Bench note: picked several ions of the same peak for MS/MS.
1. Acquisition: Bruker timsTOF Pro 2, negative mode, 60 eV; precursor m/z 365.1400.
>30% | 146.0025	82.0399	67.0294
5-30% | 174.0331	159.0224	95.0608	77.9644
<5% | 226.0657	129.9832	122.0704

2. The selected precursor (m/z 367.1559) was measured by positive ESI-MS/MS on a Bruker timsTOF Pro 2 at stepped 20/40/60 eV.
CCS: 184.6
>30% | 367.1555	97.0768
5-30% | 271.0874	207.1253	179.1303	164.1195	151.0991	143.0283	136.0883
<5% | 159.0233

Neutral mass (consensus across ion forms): 366.1473 from 365.1400 as [M-H]-, 366.1486 from 367.1559 as [M+H]+
What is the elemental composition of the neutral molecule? C15H22N6O3S
List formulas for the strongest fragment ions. from the [M+H]+ precursor, 207.1253 C10H15N4O+, 164.1195 C9H14N3+, 143.0283 C5H7N2OS+, 136.0883 C7H10N3+, 97.0768 C5H9N2+
Structural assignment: CCn1cncc1S(=O)(=O)NC1CCCN(c2ccnn2CC)C1=O
